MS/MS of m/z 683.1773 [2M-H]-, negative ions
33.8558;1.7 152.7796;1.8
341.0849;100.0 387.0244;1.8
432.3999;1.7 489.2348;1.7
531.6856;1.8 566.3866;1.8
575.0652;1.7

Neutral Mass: 342.0917
Formula: C14H19ClN4O2S
Rdbe: 7
Instrument: Bruker timsTOF Pro 2
Collision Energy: stepped 20/40/60 eV
Ccs: 243.1
